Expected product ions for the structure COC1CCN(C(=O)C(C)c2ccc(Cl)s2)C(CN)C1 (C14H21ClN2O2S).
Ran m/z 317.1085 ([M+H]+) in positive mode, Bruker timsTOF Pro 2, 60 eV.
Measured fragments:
# dominant, over 30%
144.988 [C6H6ClS+], 110.019 [C6H6S+], 109.011 [C6H5S+]
# minor, up to 5%
96.081 [C6H10N+], 101.015, 112.008, 84.003 [C4H4S+], 78.941
Collision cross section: 176.5
